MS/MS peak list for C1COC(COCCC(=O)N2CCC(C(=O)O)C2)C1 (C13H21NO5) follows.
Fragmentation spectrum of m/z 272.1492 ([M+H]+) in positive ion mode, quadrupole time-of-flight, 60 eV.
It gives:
67.0542 129 C5H7+
68.0502 237 C4H6N+
69.0337 312 C4H5O+
70.0653 999 C4H8N+
78.0343 159 C5H4N+
82.0296 130 C4H4NO+
85.0647 81 C5H9O+
96.0448 195 C5H6NO+
96.0815 78 C6H10N+
98.0605 625 C5H8NO+
116.0708 98 C5H10NO2+
142.0866 146 C7H12NO2+
